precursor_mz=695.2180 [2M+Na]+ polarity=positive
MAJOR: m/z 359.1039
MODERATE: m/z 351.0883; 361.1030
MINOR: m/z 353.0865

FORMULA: C16H20N2O4S
FRAGMENTS: 359.1039 C16H20N2NaO4S+
INSTRUMENT: Bruker timsTOF Pro 2
COLLISION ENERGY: stepped 20/40/60 eV
CCS: 256.9
